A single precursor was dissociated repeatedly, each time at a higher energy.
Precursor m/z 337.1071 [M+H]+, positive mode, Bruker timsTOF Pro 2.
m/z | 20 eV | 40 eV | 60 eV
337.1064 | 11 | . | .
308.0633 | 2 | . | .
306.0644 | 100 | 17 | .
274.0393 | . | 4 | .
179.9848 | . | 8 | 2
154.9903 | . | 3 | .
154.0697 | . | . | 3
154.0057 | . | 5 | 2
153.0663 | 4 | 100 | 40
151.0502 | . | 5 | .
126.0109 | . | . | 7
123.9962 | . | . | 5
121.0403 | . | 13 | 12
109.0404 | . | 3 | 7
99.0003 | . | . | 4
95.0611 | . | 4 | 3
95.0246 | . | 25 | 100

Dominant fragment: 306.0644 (C14H13ClN3O3+) at low energy, 95.0246 (C4H3N2O+) at high energy.
Question: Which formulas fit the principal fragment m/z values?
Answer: 306.0644 C14H13ClN3O3+, 153.0663 C7H9N2O2+, 121.0403 C6H5N2O+, 95.0246 C4H3N2O+
Question: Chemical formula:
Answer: C15H17ClN4O3
Question: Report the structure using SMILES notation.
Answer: CNC(=O)c1cc(NC(=O)c2cnn(CCOC)c2)ccc1Cl
